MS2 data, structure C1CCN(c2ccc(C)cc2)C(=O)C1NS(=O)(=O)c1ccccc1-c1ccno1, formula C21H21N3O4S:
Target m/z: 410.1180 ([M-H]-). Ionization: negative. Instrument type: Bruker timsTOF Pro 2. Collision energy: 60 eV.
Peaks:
strong (>30%): 144.0457 [C9H6NO-] 102.0349 [C7H4N-] 65.9993 [C3NO-]
medium (5-30%): 181.9911 126.0350 [C9H4N-] 117.0365 116.0503 [C8H6N-] 115.0428 [C8H5N-] 106.0660 [C7H8N-]
weak (<5%): 208.0059 [C9H6NO3S-] 140.9995 63.9619 [O2S-]
Ion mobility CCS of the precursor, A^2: 193.3
